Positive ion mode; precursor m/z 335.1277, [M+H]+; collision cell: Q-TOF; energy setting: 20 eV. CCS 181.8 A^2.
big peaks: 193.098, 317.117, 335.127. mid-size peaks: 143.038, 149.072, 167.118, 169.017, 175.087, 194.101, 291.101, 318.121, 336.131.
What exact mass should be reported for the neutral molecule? 334.1197
Which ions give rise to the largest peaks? 317.117 C16H18ClN4O+; 193.098 C10H13N2O2+; 175.087 C10H11N2O+; 149.072 C8H9N2O+; 143.038 C6H8ClN2+
What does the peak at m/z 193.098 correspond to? C10H13N2O2+
Anyone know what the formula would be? C16H19ClN4O2
Structure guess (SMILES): CC1Cc2c(nn(C)c2C(=O)NCc2ncccc2Cl)C(C)O1
Compound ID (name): rac-(5R,7S)-N-[(3-chloropyridin-2-yl)methyl]-2,5,7-trimethyl-2H,4H,5H,7H-pyrano[3,4-c]pyrazole-3-carboxamide
